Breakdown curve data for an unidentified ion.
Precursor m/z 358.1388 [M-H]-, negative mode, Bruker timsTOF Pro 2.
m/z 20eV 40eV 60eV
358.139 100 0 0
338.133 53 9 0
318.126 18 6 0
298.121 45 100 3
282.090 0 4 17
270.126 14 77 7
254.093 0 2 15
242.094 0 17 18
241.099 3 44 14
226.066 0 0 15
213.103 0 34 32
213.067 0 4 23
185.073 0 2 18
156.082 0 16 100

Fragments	338.133 C16H18F2N3O3-; 318.126 C16H17FN3O3-; 298.121 C16H16N3O3-; 254.093 C14H12N3O2-
Formula	C16H20F3N3O3
Smiles	O=c1n(C)cc(NC(=O)C2C3CCC(CC3)C2C(F)(F)F)c(=O)n1C
